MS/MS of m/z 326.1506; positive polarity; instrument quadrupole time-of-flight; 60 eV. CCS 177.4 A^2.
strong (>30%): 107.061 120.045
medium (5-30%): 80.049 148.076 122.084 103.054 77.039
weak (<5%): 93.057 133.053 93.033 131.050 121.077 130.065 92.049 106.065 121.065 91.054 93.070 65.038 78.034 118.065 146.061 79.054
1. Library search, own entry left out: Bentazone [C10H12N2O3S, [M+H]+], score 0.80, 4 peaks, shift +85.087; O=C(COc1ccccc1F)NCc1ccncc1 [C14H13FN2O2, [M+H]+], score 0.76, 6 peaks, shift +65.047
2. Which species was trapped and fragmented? [M+H]+
3. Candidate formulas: C12H25Cl2N5O (-0.9 ppm), C18H19N3O3 (+2.1 ppm), C11H16FN9O2 (+6.8 ppm), C14H25ClFNO4 (-7.0 ppm); 38 CHNOPSFCl formulas within 10 ppm
4. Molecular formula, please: C18H19N3O3
5. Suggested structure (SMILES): CC1Oc2ccccc2N(CC(=O)N(C)Cc2ccncc2)C1=O
